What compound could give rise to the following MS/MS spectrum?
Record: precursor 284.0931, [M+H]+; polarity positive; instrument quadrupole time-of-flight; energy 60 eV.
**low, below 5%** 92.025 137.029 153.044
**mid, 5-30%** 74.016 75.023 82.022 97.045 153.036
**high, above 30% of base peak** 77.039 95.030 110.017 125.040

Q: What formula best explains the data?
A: C13H14FNO5
Q: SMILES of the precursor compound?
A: COc1cc(C(=O)NC2CCOC2C(=O)O)ccc1F
